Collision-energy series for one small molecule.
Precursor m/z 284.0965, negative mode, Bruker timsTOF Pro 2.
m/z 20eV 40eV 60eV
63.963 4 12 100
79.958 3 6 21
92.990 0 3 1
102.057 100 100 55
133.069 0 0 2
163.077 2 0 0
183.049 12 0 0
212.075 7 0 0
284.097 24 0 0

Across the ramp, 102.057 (C4H8NO2-) is the base peak at the low end and 63.963 (O2S-) at the high end.
1. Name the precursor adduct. [M-H]-
2. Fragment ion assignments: 183.049 C9H11O2S-; 102.057 C4H8NO2-; 79.958 O3S-; 63.963 O2S-
3. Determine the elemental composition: C13H19NO4S
4. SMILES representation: CCc1ccc(CS(=O)(=O)N(C)C(C)C(=O)O)cc1
